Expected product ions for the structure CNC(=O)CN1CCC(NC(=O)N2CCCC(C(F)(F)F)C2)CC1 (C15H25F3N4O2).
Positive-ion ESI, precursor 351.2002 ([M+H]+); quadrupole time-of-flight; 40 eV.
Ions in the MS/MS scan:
big peaks (>30%) at m/z 139.0872.
mid-size peaks (5-30%) at m/z 249.1218,198.1244,180.0636,96.0810.
small peaks (<5%) at m/z 263.1366,155.1184,137.0576,117.0513,101.0712.
Ion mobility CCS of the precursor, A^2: 179.8
